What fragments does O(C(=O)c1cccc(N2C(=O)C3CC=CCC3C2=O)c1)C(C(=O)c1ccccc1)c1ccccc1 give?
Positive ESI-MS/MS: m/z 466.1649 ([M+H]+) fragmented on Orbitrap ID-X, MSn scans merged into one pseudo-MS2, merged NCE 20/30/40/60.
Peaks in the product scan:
m/z	105.0332	128.0619	152.0618	165.0697	166.0775	167.0854	195.0799
Intensity	0.11	0.06	0.38	0.34	0.10	1.00	0.41
label	C7H5O+	-	-	C13H9+	C13H10+	C13H11+	C14H11O+
